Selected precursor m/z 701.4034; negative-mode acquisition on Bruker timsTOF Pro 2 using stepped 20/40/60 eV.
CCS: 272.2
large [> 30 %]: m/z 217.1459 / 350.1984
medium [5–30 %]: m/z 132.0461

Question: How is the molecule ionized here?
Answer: [2M-H]-
Question: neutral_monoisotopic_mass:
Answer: 351.2059
Question: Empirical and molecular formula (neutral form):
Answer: C20H25N5O
Question: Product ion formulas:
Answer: 350.1984 C20H24N5O-; 217.1459 C12H17N4-; 132.0461 C8H6NO-
Question: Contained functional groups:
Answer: amide, pyridine, pyrrolidine
Question: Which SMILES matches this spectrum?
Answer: Cc1cnccc1CC(=O)N1CC(c2nc(C3CC3)n[nH]2)C(C2CC2)C1
